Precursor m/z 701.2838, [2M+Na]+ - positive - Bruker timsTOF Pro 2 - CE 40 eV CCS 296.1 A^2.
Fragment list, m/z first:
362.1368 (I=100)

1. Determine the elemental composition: C20H21NO4
